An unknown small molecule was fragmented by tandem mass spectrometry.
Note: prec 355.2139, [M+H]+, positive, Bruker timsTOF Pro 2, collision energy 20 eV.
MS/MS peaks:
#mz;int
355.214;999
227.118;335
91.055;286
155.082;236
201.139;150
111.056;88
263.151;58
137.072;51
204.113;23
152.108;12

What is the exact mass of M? 354.2056
m/z 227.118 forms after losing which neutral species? C6H12N2O
List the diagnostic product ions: 91.055 = benzyl/tropylium
Formula: C20H26N4O2
Annotation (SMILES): CCc1cc(C(=O)N2CC3OCCN(Cc4ccccc4)C3C2)n(C)n1
